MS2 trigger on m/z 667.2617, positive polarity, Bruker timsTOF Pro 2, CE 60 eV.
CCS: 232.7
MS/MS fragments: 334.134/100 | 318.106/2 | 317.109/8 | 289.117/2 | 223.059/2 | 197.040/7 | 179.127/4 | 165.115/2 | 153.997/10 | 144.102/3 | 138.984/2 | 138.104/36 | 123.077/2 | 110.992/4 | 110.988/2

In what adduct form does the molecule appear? [2M+H]+. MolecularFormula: C15H19N5O2S. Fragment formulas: 153.997 C6H4NO2S+, 138.104 C7H12N3+. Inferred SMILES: CC(C)c1nnc2n1CCN(C(=O)c1ccc(C(N)=O)s1)C2C. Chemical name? 5-[8-methyl-3-(propan-2-yl)-5H,6H,7H,8H-[1,2,4]triazolo[4,3-a]pyrazine-7-carbonyl]thiophene-2-carboxamide.
